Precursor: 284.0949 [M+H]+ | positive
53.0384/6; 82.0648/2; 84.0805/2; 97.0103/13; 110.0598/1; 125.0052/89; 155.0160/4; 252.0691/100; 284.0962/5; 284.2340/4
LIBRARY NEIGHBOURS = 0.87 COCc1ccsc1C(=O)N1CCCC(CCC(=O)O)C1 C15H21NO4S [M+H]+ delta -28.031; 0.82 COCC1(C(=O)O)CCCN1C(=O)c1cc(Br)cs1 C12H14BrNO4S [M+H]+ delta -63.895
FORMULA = C13H17NO4S
FRAGMENTS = 252.0691 C12H14NO3S+; 125.0052 C6H5OS+; 97.0103 C5H5S+
SMILES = c1cc(COC)c(C(=O)N2CCCC(C(=O)O)C2)s1
INSTRUMENT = Orbitrap ID-X
COLLISION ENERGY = merged NCE 15/20/60
